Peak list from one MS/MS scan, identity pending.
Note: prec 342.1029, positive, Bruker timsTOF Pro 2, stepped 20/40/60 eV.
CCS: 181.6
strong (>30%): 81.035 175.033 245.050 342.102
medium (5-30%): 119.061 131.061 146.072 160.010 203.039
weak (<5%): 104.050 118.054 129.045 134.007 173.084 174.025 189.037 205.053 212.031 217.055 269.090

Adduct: [M+H]+
Neutral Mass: 341.0946
Fragments: 245.050 C11H9N4OS+, 203.039 C9H7N4S+, 81.035 C5H5O+
Formula: C16H15N5O2S
Smiles: Cn1c2ccccc2n2c(SCC(=O)NCc3ccco3)nnc12
